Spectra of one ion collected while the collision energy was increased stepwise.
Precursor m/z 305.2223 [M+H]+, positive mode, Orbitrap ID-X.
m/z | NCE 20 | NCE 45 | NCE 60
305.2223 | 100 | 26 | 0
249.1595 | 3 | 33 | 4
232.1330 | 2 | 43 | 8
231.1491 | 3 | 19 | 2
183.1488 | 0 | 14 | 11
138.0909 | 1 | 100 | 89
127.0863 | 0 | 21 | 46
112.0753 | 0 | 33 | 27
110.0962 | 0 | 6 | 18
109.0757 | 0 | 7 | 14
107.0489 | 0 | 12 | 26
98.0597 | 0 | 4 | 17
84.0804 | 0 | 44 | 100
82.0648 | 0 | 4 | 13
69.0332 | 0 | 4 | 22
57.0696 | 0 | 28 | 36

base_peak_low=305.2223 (C18H29N2O2+); base_peak_high=84.0804 (C5H10N+)
Can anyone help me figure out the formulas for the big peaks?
249.1595 C14H21N2O2+, 232.1330 C14H18NO2+, 231.1491 C14H19N2O+, 183.1488 C10H19N2O+, 138.0909 C8H12NO+, 127.0863 C6H11N2O+, 112.0753 C6H10NO+, 110.0962 C7H12N+
Which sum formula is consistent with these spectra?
C18H28N2O2
Annotated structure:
CC(C)(C)NC(=O)C1CCN(CCCOc2ccccc2)C1
